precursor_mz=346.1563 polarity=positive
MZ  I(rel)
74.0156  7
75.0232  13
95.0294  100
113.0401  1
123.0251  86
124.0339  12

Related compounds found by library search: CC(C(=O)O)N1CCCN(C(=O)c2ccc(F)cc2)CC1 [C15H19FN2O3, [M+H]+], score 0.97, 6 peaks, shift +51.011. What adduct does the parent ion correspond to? [M+H]+. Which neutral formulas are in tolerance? C9H22F2N7O3P (+0.1 ppm), C18H20FN3O3 (+0.4 ppm), C13H23F4N3OS (-2.2 ppm), C13H24ClN7S (-3.5 ppm), C9H25FN7O2PS (-6.3 ppm); 57 CHNOPSFCl formulas within 10 ppm. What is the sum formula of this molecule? C18H20FN3O3. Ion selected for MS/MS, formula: C18H21FN3O3+. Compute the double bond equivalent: 10. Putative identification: 1-(5-ethyl-1,3-oxazole-4-carbonyl)-4-(4-fluorobenzoyl)-1,4-diazepane. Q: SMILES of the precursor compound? CCc1ocnc1C(=O)N1CCCN(C(=O)c2ccc(F)cc2)CC1. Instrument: Bruker timsTOF Pro 2. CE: 60 eV. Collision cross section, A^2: 178.0.
